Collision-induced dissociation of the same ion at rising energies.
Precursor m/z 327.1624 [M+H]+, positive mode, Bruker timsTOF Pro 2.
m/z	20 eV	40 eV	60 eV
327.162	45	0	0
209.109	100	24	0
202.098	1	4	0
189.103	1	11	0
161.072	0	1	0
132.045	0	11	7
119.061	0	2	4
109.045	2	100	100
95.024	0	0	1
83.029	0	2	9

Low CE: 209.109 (C11H14FN2O+) most intense. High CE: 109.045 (C7H6F+) most intense.
Which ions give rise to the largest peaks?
209.109 C11H14FN2O+, 189.103 C11H13N2O+, 132.045 C8H6NO+, 109.045 C7H6F+
Identify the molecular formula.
C18H19FN4O
Which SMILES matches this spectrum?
O=C(NCCCn1cnc2ccccc21)NCc1ccc(F)cc1
Compound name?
3-[3-(1H-1,3-benzodiazol-1-yl)propyl]-1-[(4-fluorophenyl)methyl]urea
